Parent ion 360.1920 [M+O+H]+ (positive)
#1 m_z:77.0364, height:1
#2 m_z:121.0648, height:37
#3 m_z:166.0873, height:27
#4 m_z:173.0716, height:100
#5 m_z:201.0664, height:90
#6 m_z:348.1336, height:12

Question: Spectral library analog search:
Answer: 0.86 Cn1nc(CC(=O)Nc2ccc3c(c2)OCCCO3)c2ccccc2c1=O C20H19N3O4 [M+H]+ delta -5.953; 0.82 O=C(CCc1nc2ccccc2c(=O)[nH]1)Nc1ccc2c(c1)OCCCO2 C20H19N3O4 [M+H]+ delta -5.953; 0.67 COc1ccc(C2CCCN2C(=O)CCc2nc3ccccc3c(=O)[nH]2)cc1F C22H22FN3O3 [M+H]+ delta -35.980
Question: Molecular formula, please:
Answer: C19H25N3O3
Question: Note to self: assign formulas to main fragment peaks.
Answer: 201.0664 C11H9N2O2+; 173.0716 C10H9N2O+; 121.0648 C8H9O+
Question: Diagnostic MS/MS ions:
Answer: 121.0648 = methoxybenzyl
Question: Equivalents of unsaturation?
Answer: 9
Question: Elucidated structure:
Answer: CCC1CC(C(=O)Nc2ccnn2Cc2ccc(OC)cc2)CCO1
Question: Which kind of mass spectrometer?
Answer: Bruker timsTOF Pro 2
Question: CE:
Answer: 20 eV
Question: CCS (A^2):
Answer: 194.7
